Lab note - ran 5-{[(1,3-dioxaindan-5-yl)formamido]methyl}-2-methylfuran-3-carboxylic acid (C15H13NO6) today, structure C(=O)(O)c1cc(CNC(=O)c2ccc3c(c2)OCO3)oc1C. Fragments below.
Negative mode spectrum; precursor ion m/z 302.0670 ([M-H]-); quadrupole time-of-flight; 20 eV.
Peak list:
peak_mz <- c(229.0386, 258.0766, 302.0653, 228.0282, 200.0372, 202.0514, 201.0404, 93.0345)
relInt <- c(100, 48, 31, 17, 12, 11, 8, 5)
ann <- c("C12H7NO4-", "C14H12NO4-", "C15H12NO6-", "C12H6NO4-", NA, NA, NA, "C6H5O-")
Collision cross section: 181.3
